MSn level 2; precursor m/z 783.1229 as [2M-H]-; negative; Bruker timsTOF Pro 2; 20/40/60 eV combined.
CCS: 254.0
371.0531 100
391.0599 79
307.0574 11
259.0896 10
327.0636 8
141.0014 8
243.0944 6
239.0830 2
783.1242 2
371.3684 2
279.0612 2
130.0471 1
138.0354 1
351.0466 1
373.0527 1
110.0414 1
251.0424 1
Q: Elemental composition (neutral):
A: C15H15F3N2O5S
Q: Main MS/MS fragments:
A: 141.0014 C6H5O2S-
Q: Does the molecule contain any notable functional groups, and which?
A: carboxylic acid, amide, sulfonamide, benzene ring, trifluoromethyl
Q: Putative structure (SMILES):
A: O=C(O)c1ccc(S(=O)(=O)NCC(=O)N2CC=C(C(F)(F)F)CC2)cc1
